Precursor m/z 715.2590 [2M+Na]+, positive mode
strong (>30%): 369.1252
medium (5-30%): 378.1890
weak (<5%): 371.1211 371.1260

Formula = C18H22N2O3S
Precursor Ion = C36H44N4NaO6S2+
Instrument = Bruker timsTOF Pro 2
Collision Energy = 40 eV
Ccs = 273.0
